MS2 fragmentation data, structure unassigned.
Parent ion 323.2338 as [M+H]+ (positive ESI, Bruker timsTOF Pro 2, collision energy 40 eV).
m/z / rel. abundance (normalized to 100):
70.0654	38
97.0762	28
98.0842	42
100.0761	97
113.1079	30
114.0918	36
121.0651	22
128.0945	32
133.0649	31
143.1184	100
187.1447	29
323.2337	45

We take [M+H]+, so the intact neutral weighs 323.2338 - 1.0073 = 322.2265 Da.
How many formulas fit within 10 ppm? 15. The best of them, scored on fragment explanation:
C11H30N8OS +0.6 ppm, 89%
C18H30N2O3 +2.7 ppm, 100%
C12H31N6O2P +5.9 ppm, 89%
C11H27FN8O2 +7.5 ppm, 89%
C13H28F2N6O -8.5 ppm, 89%
The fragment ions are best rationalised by C18H30N2O3 (delta +2.7 ppm, RDBE 5).
Formulas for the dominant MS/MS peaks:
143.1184 C7H15N2O+, loss of C11H16O2
114.0918 C6H12NO+, loss of C12H19NO2
100.0761 C5H10NO+, loss of C13H21NO2
98.0842 C5H10N2+, loss of C13H21O3
70.0654 C4H8N+, loss of C14H23NO3
Candidate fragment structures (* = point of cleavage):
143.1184 *CN1CCN(CCO)CC1
114.0918 *CCN(CC*)CCO
Hence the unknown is c1cccc(OCC(O)CN2CCN(CCO)CC2)c1C(C)C, corresponding to C18H30N2O3.
A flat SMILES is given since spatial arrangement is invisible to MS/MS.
